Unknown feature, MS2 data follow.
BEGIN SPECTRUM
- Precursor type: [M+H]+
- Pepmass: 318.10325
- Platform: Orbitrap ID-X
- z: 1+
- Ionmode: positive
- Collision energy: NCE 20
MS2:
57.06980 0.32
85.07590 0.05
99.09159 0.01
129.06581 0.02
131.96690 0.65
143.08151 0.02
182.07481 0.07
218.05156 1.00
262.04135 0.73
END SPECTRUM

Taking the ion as [M+H]+, the neutral mass is 318.10325 - 1.0073 = 317.0960 Da.
28 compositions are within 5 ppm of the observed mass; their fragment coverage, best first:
C11H16FN5O3S +0.6 ppm, 100%
C12H20N3O3PS -1.0 ppm, 100%
C13H20ClN3O2S -1.6 ppm, 100%
Both C13H20ClN3O2S and C11H16FN5O3S account for the product ions equally. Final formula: C13H20ClN3O2S (-1.6 ppm, RDBE 5).
Fragment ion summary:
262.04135 C9H13ClN3O2S+, loss of butene (C4H8)
218.05156 C8H13ClN3S+, loss of a Boc group, as isobutene + CO2 (C5H8O2)
182.07481 C8H12N3S+, loss of C5H9ClO2
131.96690 C4H3ClNS+, loss of C9H18N2O2
57.06980 C4H9+, loss of C9H12ClN3O2S; butyl cation
Give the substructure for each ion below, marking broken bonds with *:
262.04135 *OC(=O)N1CCN(Cc2cnc(Cl)s2)CC1
218.05156 *N1CCN(Cc2cnc(Cl)s2)CC1
182.07481 *c1ncc(CN2CCN(*)CC2)s1
131.96690 *Cc1cnc(Cl)s1
We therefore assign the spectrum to Clc1ncc(CN2CCN(C(=O)OC(C)(C)C)CC2)s1, a compound of formula C13H20ClN3O2S.
